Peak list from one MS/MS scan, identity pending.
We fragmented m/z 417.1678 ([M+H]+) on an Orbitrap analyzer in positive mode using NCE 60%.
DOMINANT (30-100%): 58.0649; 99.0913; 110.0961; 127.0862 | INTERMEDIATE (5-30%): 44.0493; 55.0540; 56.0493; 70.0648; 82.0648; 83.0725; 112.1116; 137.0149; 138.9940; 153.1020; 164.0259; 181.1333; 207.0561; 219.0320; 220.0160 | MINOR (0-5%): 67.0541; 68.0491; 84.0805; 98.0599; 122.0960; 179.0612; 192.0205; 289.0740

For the [M+H]+ case the neutral comes to 417.1678 - 1.0073 = 416.1605 Da.
Accurate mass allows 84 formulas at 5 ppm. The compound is C21H25ClN4O3 (-2.4 ppm, 11 rings plus double bonds).
Which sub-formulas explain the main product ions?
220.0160 C11H7ClNO2+, loss of C10H19N3O
127.0862 C6H11N2O+, loss of C15H15ClN2O2
110.0961 C7H12N+, loss of C14H14ClN3O3
99.0913 C5H11N2+, loss of C16H15ClN2O3
83.0725 C5H9N+, loss of C16H17ClN3O3
70.0648 C4H8N+, loss of C17H18ClN3O3; pyrrolinium (proline/pyrrolidine immonium)
58.0649 C3H8N+, loss of C18H18ClN3O3
56.0493 C3H6N+, loss of C18H20ClN3O3
44.0493 C2H6N+, loss of C19H20ClN3O3
Explained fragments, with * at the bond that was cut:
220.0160 *C(=O)Cc1coc(-c2ccc(Cl)cc2)n1
99.0913 *NC1CCN(*)CC1
83.0725 *C1CCN(*)CC1
58.0649 *CCN(*)C
Result: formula C21H25ClN4O3, SMILES CN1CCC(N2CCC(NC(=O)Cc3coc(-c4ccc(Cl)cc4)n3)CC2)C1=O
